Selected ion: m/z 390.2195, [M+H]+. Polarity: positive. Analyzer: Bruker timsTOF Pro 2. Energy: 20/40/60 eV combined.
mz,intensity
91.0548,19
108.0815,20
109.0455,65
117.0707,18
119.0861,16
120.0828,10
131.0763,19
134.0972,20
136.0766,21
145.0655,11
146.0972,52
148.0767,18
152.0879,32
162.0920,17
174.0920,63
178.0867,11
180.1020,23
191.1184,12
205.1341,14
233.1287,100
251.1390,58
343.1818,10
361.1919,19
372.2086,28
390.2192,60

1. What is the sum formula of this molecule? C21H28FN3O3
2. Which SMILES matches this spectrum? CC(=O)NCC12CC(C(=O)N(C)Cc3cccc(F)c3)(C1)C1(CCNCC1)O2
